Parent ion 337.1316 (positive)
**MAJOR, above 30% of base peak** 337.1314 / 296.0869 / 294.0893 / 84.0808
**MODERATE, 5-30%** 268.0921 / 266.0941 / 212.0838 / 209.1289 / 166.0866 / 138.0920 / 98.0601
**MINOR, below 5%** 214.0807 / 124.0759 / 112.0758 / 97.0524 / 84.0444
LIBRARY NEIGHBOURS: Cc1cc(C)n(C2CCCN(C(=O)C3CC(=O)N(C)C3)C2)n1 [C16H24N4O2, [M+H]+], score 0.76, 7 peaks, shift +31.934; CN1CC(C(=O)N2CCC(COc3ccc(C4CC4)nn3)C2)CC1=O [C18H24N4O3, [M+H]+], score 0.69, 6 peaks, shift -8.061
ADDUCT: [M+H]+
NEUTRAL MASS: 336.1241
FORMULA: C17H21ClN2O3
PRECURSOR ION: C17H22ClN2O3+
FRAGMENTS: 294.0893 C15H17ClNO3+; 266.0941 C14H17ClNO2+; 212.0838 C11H15ClNO+; 209.1289 C11H17N2O2+; 166.0866 C9H12NO2+; 138.0920 C8H12NO+; 98.0601 C5H8NO+; 84.0808 C5H10N+
GROUPS: amide; lactam; benzene ring; piperidine; aryl chloride
SMILES: CN1CC(C(=O)N2CCC(Oc3ccccc3Cl)CC2)CC1=O
INSTRUMENT: Bruker timsTOF Pro 2
COLLISION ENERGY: stepped 20/40/60 eV
CCS: 179.7
